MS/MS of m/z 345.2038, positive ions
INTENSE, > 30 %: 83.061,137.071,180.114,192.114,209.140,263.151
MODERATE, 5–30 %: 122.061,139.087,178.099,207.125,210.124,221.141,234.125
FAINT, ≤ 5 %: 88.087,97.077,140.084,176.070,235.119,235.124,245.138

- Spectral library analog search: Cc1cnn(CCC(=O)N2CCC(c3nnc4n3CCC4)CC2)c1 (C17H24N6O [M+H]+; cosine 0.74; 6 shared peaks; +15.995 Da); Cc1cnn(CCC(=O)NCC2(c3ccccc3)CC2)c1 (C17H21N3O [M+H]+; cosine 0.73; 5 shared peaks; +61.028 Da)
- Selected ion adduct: [M+H]+
- Monoisotopic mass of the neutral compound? 344.1961
- Which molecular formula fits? C17H24N6O2
- Precursor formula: C17H25N6O2+
- What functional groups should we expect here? amide, pyrrolidine, pyrazole, pyrimidine
- Name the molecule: 1-{3-[2-(dimethylamino)-6-hydroxypyrimidin-4-yl]pyrrolidin-1-yl}-3-(4-methyl-1H-pyrazol-1-yl)propan-1-one
- Proposed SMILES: Cc1cnn(CCC(=O)N2CCC(c3cc(O)nc(N(C)C)n3)C2)c1
- Instrument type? Bruker timsTOF Pro 2
- Which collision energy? 40 eV
- CCS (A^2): 177.6
